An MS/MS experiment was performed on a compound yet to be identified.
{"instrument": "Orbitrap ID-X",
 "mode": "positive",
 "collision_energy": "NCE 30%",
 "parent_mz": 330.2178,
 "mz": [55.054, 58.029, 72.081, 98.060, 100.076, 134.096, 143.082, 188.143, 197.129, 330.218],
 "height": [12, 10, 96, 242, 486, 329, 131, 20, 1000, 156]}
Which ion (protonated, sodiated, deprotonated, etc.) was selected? [M+H]+. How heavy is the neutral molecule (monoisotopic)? 329.2103. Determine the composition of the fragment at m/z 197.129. C10H17N2O2+. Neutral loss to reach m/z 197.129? C9H11N. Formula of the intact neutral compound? C19H27N3O2. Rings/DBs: 8. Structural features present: amide, lactam, tertiary amine, benzene ring. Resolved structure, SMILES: C1c2ccccc2CCN1C(CC)CNC(=O)C1CCCC(=O)N1.
